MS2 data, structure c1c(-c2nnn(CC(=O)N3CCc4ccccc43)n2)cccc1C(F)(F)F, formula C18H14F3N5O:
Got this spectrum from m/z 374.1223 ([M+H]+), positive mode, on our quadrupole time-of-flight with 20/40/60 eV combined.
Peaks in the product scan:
mz,intensity
132.0814,999
160.0762,442
374.1227,368
118.0659,290
128.0502,270
117.0582,196
346.1176,167
318.1218,123
Collision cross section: 192.0
